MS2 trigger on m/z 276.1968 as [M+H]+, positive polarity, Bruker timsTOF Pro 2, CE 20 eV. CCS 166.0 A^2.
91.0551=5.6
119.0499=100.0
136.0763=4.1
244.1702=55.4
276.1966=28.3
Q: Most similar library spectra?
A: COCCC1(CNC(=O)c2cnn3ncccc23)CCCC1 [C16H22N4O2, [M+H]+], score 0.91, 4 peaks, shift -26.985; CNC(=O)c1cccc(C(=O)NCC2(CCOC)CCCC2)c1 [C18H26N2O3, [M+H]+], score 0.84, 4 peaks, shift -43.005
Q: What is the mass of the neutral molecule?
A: 275.1885
Q: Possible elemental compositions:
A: C10H25N7S (+1.1 ppm), C17H25NO2 (+3.6 ppm), C12H23F2N5 (-9.6 ppm); 7 CHNOPSFCl formulas within 10 ppm
Q: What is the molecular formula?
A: C17H25NO2
Q: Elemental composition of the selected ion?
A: C17H26NO2+
Q: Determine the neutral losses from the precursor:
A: CH4O (methanol) to 244.1702
Q: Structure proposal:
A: COCCC1(CNC(=O)c2ccccc2C)CCCC1
